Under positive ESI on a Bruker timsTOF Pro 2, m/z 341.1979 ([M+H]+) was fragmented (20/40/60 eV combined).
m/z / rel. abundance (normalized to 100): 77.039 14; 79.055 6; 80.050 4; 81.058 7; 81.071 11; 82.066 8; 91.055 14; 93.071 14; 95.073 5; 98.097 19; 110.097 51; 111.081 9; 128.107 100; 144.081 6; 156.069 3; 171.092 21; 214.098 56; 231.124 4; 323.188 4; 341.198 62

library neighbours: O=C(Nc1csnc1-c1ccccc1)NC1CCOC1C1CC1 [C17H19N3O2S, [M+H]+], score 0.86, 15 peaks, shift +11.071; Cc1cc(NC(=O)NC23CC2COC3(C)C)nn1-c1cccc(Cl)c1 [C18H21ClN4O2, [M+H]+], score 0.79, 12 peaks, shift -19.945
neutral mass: 340.1899
candidate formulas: C12H24N10S (0.0 ppm), C19H24N4O2 (+2.1 ppm), C24H24N2 (-9.8 ppm); 39 CHNOPSFCl formulas within 10 ppm
formula: C19H24N4O2
diagnostic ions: 91.055 = benzyl/tropylium, 77.039 = phenyl
rdbe: 10
groups: urea, benzene ring, pyrazole
smiles: O=C(NCCc1ccc(-n2cccn2)cc1)NC1CCOC1C1CC1
